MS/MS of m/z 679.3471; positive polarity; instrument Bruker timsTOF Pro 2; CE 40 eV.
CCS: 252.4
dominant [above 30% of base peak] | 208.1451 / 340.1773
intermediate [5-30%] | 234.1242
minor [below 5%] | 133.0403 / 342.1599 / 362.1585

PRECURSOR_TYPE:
[2M+H]+
What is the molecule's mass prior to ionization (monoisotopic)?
339.1695
Fragment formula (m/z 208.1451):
C11H18N3O+
Empirical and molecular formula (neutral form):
C18H21N5O2
Key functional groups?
amide, nitrile, pyrrolidine
Write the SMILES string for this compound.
CCc1nnc(C23CCCC2CN(C(=O)c2cc(C#N)[nH]c2C)C3)o1
